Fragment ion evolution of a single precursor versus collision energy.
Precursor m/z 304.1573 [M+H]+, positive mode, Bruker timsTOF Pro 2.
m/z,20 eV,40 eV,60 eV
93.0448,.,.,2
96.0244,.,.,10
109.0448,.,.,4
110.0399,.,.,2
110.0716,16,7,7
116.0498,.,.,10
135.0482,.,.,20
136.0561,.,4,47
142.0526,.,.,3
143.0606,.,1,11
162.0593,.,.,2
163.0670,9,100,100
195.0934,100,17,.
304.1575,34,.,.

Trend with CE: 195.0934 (C10H12FN2O+) dominant early, 163.0670 (C9H8FN2+) dominant late.
Fragments	195.0934 C10H12FN2O+, 163.0670 C9H8FN2+, 143.0606 C9H7N2+, 136.0561 C8H7FN+, 135.0482 C8H6FN+, 110.0716 C5H8N3+
Formula	C15H18FN5O
Smiles	COC1CC(c2nnc3n2CCC3)N(c2ncccc2F)C1
Name	3-fluoro-2-[(2S,4R)-4-methoxy-2-{5H,6H,7H-pyrrolo[2,1-c][1,2,4]triazol-3-yl}pyrrolidin-1-yl]pyridine
